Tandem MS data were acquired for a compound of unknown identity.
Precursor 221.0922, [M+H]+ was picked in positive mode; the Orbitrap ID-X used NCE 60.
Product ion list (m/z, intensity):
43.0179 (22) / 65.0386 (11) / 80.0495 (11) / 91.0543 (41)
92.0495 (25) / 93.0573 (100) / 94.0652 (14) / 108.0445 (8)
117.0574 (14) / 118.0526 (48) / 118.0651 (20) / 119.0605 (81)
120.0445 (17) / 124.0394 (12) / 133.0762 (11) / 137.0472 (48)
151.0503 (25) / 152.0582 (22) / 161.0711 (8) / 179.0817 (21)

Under [M+H]+, neutral M equals 221.0922 - 1.0073 = 220.0849 Da.
Q: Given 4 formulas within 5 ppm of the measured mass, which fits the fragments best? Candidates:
C11H12N2O3 +0.6 ppm, 100%
C9H14F2N2S +1.6 ppm, 36%
C6H13ClN6O +4.5 ppm, 32%
C11H12N2O3 accounts for m/z 137.0472 as C7H7NO2+, something the runner-up C9H14F2N2S cannot do.
C11H12N2O3 was retained as the molecular formula: +0.6 ppm, RDBE 7, best fragment agreement.
Key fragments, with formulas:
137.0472 C7H7NO2+, loss of C4H6NO
119.0605 C7H7N2+, loss of C4H6O3
118.0526 C7H6N2+, loss of C4H7O3
93.0573 C6H7N+, loss of C5H6NO3
92.0495 C6H6N+, loss of C5H7NO3
In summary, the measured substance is CC1CC(=O)Nc2cc(C(=O)O)ccc2N1, of composition C11H12N2O3.
